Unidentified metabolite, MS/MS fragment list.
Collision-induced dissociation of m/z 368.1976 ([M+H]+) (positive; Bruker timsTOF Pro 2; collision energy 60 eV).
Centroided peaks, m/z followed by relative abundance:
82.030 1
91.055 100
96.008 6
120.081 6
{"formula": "C21H25N3O3", "groups": "amide, benzene ring, pyrimidine", "name": "1-benzyl-3-[2-(2-cyclopropyl-3,3-dimethylazetidin-1-yl)-2-oxoethyl]-1,2,3,4-tetrahydropyrimidine-2,4-dione", "smiles": "CC1(C)CN(C(=O)Cn2c(=O)ccn(Cc3ccccc3)c2=O)C1C1CC1"}
